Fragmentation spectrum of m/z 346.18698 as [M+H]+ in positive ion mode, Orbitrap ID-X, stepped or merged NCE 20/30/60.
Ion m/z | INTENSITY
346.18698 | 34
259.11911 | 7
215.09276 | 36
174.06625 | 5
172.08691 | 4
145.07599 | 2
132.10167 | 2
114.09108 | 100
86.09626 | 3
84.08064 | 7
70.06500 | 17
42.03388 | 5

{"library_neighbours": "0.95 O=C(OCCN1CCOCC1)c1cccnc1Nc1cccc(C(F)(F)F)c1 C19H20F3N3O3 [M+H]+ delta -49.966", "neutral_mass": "345.1801", "formula": "C17H23N5O3", "smiles": "Cn1cc(-c2cc(CNC(=O)OCCN3CCOCC3)ccn2)cn1"}
